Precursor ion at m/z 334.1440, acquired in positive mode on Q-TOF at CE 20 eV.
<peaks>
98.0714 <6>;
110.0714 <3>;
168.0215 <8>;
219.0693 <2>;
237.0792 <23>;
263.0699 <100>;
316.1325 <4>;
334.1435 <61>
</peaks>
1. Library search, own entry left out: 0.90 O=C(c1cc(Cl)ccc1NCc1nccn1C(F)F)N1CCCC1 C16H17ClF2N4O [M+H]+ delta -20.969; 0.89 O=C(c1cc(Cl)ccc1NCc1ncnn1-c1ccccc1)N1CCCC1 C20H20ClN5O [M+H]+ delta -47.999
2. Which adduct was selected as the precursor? [M+H]+
3. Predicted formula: C16H20ClN5O
4. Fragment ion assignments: 316.1325 C16H19ClN5+; 263.0699 C12H12ClN4O+; 237.0792 C12H14ClN2O+; 168.0215 C8H7ClNO+; 110.0714 C5H8N3+; 98.0714 C4H8N3+
5. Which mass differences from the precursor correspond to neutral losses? H2O (water) to 316.1325, C4H9N (pyrrolidine) to 263.0699
6. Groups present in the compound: amide, aniline nitrogen, benzene ring, pyrrolidine, aryl chloride
7. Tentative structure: Cc1nnc(CNc2ccc(Cl)cc2C(=O)N2CCCC2)n1C
